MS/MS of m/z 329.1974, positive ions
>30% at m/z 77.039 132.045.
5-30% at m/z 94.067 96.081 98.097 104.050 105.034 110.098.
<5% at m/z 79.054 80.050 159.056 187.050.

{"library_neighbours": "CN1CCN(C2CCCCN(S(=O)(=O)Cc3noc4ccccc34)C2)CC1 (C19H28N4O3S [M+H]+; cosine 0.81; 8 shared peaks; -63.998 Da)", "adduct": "[M+H]+", "candidate_formulas": "C18H24N4O2 (+0.6 ppm), C15H28ClF3N2 (+2.5 ppm), C15H28N4O2S (-9.7 ppm); 30 CHNOPSFCl formulas within 10 ppm", "formula": "C18H24N4O2", "rdbe": "9", "smiles": "CN(C)CC1CCN(C(=O)Cn2ncc(=O)c3ccccc32)CC1", "instrument": "Bruker timsTOF Pro 2", "collision_energy": "60 eV", "ccs": "167.8"}
